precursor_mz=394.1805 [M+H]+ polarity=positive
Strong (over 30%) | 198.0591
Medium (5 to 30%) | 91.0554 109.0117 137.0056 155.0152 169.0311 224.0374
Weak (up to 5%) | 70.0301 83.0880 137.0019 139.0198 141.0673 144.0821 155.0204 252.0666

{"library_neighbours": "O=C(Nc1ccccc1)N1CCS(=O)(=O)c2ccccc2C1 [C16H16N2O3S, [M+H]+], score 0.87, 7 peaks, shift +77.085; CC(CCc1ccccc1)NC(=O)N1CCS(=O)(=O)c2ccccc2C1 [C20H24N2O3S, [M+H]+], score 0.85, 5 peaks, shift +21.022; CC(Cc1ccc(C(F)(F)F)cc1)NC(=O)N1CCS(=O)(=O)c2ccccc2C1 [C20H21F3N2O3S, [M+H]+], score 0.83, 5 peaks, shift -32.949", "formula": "C19H27N3O4S", "smiles": "O=C(NCCC(=O)N1CCS(=O)(=O)c2ccccc2C1)NC1CCCCC1", "instrument": "Bruker timsTOF Pro 2", "collision_energy": "60 eV", "ccs": "267.6"}
